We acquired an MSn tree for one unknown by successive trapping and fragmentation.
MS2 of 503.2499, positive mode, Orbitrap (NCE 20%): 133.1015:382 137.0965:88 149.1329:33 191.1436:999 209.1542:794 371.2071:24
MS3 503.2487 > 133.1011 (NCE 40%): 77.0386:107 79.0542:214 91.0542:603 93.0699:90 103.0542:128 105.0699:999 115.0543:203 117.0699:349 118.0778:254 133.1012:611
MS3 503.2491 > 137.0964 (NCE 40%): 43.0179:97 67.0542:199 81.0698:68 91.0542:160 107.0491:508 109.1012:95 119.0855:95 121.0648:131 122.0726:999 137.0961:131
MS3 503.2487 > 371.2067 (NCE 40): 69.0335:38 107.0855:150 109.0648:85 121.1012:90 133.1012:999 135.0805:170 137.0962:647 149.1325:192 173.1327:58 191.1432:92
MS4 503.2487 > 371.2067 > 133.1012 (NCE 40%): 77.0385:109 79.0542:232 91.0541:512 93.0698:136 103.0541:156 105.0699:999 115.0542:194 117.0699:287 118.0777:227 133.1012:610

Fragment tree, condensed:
C24H39O11+ -(C14H26O11)-> C10H13+
C24H39O11+ -(C15H26O10)-> C9H13O+
C24H39O11+ -(C5H8O4)-> C19H31O7+ -(C9H18O7)-> C10H13+
1. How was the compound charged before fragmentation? [M+H]+
2. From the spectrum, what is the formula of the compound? C24H38O11
3. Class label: Lipids and lipid-like molecules > Fatty Acyls > Fatty acyl glycosides
4. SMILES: CC1=CC(=O)CC(C)(C)C1C=CC(C)OC1OC(COC2OCC(O)C(O)C2O)C(O)C(O)C1O
5. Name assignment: Eriojaposide A
6. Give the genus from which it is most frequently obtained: Eriobotrya
